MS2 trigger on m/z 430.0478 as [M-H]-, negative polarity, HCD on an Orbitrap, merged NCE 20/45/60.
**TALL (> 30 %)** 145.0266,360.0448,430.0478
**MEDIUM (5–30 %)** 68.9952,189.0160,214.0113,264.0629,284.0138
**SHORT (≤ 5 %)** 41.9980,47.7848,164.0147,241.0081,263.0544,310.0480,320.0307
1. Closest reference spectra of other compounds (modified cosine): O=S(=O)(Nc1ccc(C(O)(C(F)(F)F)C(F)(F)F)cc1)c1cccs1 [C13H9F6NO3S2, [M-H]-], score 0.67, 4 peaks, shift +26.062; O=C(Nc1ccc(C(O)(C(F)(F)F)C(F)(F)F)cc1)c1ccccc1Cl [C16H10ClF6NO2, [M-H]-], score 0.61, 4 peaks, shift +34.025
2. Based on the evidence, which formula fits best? C17H10F9NO2
3. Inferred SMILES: O=C(Nc1ccc(C(O)(C(F)(F)F)C(F)(F)F)cc1)c1ccc(C(F)(F)F)cc1
